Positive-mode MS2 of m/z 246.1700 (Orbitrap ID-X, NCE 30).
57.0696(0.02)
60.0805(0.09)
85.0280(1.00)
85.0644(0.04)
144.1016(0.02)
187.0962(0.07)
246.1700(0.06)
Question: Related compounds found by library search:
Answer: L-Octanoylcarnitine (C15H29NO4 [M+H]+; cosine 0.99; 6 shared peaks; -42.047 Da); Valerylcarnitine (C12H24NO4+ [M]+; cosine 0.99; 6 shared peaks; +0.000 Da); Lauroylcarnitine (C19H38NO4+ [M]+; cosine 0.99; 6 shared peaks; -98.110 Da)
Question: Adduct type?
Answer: [M]+
Question: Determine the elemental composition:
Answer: C12H24NO4+
Question: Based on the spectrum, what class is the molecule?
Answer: Organonitrogen compounds / Quaternary ammonium salts
Question: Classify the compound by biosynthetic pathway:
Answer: Fatty acids > Fatty esters > Fatty acyl carnitines
Question: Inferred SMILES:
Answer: CC(C)CC(=O)OC(CC(=O)O)C[N+](C)(C)C
Question: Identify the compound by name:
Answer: isovaleryl-l-carnitine
